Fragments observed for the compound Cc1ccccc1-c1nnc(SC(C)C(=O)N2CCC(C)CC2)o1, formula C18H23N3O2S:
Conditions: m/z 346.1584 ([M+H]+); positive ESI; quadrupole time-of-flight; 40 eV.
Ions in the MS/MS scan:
minor, below 5%: m/z 127.098 158.100
intermediate, 5-30%: m/z 84.081 91.054 102.001 116.049 117.057 126.091 130.069 131.086 140.107 154.123 155.130 159.055 186.095 187.088
dominant, above 30% of base peak: m/z 98.097 100.112 119.049 126.128
Ion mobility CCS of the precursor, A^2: 187.1
